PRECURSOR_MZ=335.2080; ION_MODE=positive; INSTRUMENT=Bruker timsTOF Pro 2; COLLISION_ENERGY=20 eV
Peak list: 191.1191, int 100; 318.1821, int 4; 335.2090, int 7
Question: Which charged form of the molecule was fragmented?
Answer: [M+H]+
Question: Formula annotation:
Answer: C17H26N4O3
Question: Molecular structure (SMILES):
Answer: CCCN(CC)c1ccc(C(=O)N2CC(OC)CC2C(N)=O)cn1
